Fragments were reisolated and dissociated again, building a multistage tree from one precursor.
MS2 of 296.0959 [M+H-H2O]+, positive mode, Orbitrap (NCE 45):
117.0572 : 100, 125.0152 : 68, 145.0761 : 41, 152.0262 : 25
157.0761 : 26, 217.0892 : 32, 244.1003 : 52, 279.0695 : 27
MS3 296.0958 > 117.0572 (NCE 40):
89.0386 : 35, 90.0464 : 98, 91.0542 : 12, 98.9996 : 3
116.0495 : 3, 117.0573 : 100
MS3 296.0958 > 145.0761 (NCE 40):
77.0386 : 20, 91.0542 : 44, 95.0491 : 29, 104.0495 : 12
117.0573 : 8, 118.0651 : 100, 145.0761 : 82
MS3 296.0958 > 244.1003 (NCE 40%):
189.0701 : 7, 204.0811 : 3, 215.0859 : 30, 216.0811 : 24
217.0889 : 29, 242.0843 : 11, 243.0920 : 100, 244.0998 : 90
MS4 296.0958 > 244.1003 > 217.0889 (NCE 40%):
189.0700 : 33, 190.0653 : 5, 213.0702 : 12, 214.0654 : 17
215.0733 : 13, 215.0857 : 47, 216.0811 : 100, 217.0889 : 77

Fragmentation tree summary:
C17H15ClN3+ -(C9H8ClN2)-> C8H7N+
C17H15ClN3+ -(C8H6ClN)-> C9H9N2+
C17H15ClN3+ -(ClH3N)-> C17H12N2+ -(CHN)-> C16H11N+
Q: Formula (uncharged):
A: C17H16ClN3O
Q: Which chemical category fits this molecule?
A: Benzene and substituted derivatives / Diphenylmethanes
Q: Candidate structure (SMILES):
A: NCC(O)(c1ccc(Cl)cc1)c1ccc(-c2cn[nH]c2)cc1
